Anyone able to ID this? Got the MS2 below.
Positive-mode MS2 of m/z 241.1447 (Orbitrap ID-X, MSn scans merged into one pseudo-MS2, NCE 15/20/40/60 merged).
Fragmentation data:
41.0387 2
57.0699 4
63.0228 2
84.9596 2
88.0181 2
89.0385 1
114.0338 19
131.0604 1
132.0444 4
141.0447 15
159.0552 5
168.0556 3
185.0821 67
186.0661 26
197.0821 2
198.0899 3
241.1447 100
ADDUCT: [M+H]+
FORMULA: C14H16N4
CLASS: Imidazoquinolines
SMILES: CC(C)Cn1cnc2c(N)nc3ccccc3c21
NAME: Imiquimod
